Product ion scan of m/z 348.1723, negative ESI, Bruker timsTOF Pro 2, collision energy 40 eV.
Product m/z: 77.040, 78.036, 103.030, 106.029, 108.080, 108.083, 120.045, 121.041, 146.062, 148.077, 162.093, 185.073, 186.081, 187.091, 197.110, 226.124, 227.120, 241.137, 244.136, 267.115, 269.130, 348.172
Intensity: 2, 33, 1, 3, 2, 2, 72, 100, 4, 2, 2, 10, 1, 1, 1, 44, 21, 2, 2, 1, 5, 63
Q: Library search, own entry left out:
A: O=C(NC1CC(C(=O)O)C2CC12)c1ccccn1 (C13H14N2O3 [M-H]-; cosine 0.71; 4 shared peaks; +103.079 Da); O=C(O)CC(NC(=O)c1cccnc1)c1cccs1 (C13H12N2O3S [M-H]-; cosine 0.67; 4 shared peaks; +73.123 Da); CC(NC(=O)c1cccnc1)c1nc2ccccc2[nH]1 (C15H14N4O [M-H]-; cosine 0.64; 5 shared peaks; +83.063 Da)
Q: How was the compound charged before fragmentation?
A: [M-H]-
Q: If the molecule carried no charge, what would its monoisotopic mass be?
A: 349.1790
Q: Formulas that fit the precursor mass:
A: C21H23N3O2 (+1.6 ppm), C11H21F2N9O2 (+2.7 ppm), C16H24ClN7 (+4.0 ppm), C18H24F5N (-9.5 ppm); 40 CHNOPSFCl formulas within 10 ppm
Q: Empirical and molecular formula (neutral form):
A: C21H23N3O2
Q: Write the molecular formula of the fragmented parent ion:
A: C21H22N3O2-
Q: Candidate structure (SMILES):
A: O=C(NC12CCCC1N(C(=O)c1ccccc1)CCC2)c1cccnc1
